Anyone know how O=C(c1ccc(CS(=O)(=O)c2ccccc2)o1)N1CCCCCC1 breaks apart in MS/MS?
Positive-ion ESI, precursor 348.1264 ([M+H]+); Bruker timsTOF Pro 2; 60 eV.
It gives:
S [over 30%] | 81.034 [C5H5O+]
M [5 to 30%] | 80.026 [C5H4O+] / 95.050 [C6H7O+] / 96.045 [C5H6NO+] / 98.097 [C6H12N+] / 108.022 [C6H4O2+] / 178.123 [C11H16NO+] / 207.126 [C12H17NO2+]
W [up to 5%] | 126.092 [C7H12NO+] / 136.076 [C8H10NO+] / 150.093 [C9H12NO+]
